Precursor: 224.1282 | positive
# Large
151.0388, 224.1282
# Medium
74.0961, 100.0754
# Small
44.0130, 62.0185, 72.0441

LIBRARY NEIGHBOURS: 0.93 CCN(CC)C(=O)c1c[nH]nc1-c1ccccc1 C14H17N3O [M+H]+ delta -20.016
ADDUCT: [M+H]+
FORMULA: C12H17NO3
FRAGMENTS: 151.0388 C8H7O3+, 100.0754 C5H10NO+, 74.0961 C4H12N+
GROUPS: amide, phenol, methoxy, benzene ring
SMILES: CCN(CC)C(=O)c1ccc(O)c(OC)c1
NAME: Ethamivan
INSTRUMENT: Orbitrap ID-X
COLLISION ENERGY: NCE 20
